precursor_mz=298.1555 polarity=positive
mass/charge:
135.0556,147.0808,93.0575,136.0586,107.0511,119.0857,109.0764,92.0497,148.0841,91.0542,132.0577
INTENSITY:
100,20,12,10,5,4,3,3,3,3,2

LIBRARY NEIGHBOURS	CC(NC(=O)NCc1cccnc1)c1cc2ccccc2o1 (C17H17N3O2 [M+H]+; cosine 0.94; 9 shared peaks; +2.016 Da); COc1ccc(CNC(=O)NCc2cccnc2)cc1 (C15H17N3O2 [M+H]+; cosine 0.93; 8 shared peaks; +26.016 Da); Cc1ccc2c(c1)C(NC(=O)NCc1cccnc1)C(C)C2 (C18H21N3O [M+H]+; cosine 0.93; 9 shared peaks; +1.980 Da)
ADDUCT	[M+H]+
CANDIDATE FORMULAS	C17H19N3O2 (+1.7 ppm), C12H20ClN7 (+4.6 ppm), C12H19F4N3O (+6.1 ppm), C10H24N3O5P (+9.6 ppm); 23 CHNOPSFCl formulas within 10 ppm
FORMULA	C17H19N3O2
FRAGMENTS	147.0808 C10H11O+, 135.0556 C7H7N2O+, 93.0575 C6H7N+
DIAGNOSTIC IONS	91.0542 = benzyl/tropylium
SMILES	O=C(NCc1cccnc1)N1CCCC1c1ccc(O)cc1
NAME	2-(4-hydroxyphenyl)-N-[(pyridin-3-yl)methyl]pyrrolidine-1-carboxamide
INSTRUMENT	Bruker timsTOF Pro 2
COLLISION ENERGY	40 eV
CCS	170.3
